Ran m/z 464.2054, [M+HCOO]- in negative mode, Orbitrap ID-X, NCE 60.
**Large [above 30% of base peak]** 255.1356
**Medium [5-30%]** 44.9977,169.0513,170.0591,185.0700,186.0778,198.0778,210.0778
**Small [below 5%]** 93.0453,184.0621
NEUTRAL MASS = 419.2070
FORMULA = C22H25N7O2
SMILES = CCOc1ccccc1NC(=O)N1CCN(c2ccc(Nc3cccnc3)nn2)CC1
